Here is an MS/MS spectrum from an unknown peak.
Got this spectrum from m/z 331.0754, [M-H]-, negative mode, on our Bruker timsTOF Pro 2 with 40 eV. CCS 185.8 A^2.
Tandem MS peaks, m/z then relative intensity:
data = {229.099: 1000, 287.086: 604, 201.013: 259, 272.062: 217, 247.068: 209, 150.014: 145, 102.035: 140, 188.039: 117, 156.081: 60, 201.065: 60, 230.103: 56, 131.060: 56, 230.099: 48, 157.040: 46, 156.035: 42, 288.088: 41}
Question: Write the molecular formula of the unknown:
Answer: C16H16N2O4S
Question: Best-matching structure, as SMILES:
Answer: O=C(O)c1csc(-c2cccc(CNC(=O)C3CCCO3)c2)n1
